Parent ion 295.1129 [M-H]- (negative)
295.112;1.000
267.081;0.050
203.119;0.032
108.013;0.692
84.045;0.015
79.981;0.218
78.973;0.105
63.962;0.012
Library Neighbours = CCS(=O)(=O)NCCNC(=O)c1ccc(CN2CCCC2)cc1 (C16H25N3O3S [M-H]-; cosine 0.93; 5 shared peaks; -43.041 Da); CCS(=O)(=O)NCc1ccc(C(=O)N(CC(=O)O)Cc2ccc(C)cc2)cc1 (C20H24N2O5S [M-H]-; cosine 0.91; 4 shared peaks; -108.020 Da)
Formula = C14H20N2O3S
Fragments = 267.081 C12H15N2O3S-; 203.119 C12H15N2O-; 108.013 C2H6NO2S-; 79.981 H2NO2S-; 78.973 HNO2S-
Name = N-({2-[(2-oxopyrrolidin-1-yl)methyl]phenyl}methyl)ethane-1-sulfonamide
Smiles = CCS(=O)(=O)NCc1ccccc1CN1CCCC1=O
Instrument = Bruker timsTOF Pro 2
Collision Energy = 20/40/60 eV combined
Ccs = 168.1
